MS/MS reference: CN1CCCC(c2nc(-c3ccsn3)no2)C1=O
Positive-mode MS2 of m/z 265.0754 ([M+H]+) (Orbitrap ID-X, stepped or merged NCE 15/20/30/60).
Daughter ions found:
265.075 100 C11H13N4O2S+
140.070 73
84.080 30 C5H10N+
44.049 24 C2H6N+
158.081 20
70.065 19 C4H8N+
126.012 18 C4H4N3S+
112.076 14 C6H10NO+
55.054 13 C4H7+
55.018 9 C3H3O+
83.049 7 C5H7O+
42.034 5 C2H4N+
62.018 5
53.038 4 C4H5+
81.033 3 C5H5O+
83.990 2 C3H2NS+
79.021 2
58.065 2 C3H8N+
72.044 2 C3H6NO+
